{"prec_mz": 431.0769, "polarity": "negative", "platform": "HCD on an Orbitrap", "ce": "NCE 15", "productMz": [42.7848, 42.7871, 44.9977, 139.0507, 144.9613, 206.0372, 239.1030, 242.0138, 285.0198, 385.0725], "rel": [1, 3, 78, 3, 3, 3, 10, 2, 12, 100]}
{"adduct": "[M+HCOO]-", "candidate_formulas": "C16H23Cl2F2O2P (+1.6 ppm), C10H16ClF5N4O4 (+1.7 ppm), C13H20FO10P (+2.3 ppm), C18H17F3O4S (-3.3 ppm), C17H20Cl2N2O4 (-3.4 ppm); 94 CHNOPSFCl formulas within 5 ppm", "formula": "C17H20Cl2N2O4", "smiles": "COC(=O)C(C)CNC(=O)C1CCCN1C(=O)c1cc(Cl)cc(Cl)c1"}
